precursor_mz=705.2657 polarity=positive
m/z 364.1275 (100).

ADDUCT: [2M+Na]+
FORMULA: C18H19N3O4
INSTRUMENT: Bruker timsTOF Pro 2
COLLISION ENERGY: 20 eV
CCS: 249.8
